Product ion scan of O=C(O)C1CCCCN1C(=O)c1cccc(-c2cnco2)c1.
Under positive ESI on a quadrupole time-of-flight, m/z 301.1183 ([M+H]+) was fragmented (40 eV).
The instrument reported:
strong (>30%): 89.0386 [C7H5+] 144.0448 [C9H6NO+] 172.0398 [C10H6NO2+]
medium (5-30%): 84.0807 [C5H10N+] 116.0498 [C8H6N+] 117.0340 [C8H5O+]
Collision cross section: 170.5
